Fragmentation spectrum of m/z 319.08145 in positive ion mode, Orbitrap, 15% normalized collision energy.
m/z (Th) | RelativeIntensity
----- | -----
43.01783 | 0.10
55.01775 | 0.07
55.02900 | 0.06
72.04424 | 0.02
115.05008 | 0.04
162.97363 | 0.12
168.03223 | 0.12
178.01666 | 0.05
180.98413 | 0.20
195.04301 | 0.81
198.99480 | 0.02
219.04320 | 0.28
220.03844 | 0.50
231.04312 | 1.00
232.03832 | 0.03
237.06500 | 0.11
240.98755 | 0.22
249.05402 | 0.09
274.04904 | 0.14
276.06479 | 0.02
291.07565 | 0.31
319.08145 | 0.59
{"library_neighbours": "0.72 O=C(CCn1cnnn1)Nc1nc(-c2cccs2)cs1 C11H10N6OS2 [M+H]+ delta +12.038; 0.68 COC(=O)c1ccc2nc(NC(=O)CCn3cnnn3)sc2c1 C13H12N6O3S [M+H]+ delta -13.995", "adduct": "[M+H]+", "neutral_mass": "318.0744", "formula": "C12H11ClN8O", "precursor_ion": "C12H12ClN8O+", "smiles": "O=C(CCn1cnnn1)Nc1cc(Cl)ccc1-n1cncn1"}
